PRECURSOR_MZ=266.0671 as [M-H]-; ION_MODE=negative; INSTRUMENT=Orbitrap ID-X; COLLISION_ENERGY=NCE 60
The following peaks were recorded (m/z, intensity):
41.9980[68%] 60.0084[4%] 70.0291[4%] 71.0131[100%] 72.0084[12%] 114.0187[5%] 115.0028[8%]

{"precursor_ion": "C12H12NO6-", "formula": "C12H13NO6", "rdbe": "7", "class": "Amino acids, peptides, and analogues", "smiles": "O=C(O)CC(NC(=O)OCc1ccccc1)C(=O)O"}
